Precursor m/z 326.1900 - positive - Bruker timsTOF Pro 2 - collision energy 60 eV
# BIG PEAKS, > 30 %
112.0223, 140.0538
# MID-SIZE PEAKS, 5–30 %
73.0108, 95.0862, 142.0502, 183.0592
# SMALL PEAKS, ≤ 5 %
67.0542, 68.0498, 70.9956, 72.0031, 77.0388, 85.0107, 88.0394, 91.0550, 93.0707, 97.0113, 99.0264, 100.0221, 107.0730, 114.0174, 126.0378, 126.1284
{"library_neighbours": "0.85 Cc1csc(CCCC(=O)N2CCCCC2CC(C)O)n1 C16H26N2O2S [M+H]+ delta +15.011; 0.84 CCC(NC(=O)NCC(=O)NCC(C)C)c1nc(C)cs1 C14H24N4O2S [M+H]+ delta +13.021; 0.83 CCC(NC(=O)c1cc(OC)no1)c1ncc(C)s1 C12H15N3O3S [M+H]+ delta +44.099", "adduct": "[M+H]+", "neutral_mass": "325.1824", "candidate_formulas": "C16H27N3O2S (+1.0 ppm), C15H29ClFNO3 (+2.2 ppm), C11H22F3N7O (-3.3 ppm), C17H28NO3P (+6.3 ppm), C12H23N9S (+9.3 ppm); 25 CHNOPSFCl formulas within 10 ppm", "formula": "C16H27N3O2S", "fragments": "183.0592 C8H11N2OS+; 140.0538 C7H10NS+; 112.0223 C5H6NS+; 95.0862 C7H11+; 67.0542 C5H7+", "smiles": "Cc1csc(CCCNC(=O)N(C)CC2CCCCC2O)n1"}
